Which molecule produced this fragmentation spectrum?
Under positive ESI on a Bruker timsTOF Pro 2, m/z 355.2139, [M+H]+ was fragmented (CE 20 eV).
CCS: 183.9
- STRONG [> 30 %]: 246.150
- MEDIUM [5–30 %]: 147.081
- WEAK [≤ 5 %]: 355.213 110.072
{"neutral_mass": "354.2056", "fragments": "246.150 C15H20NO2+, 147.081 C10H11O+", "formula": "C20H26N4O2", "rdbe": "10", "groups": "methoxy, tertiary amine, benzene ring, pyrrolidine", "smiles": "COC1CC(c2nnc3n2CCC3)N(CCc2ccc3c(c2)CCO3)C1"}
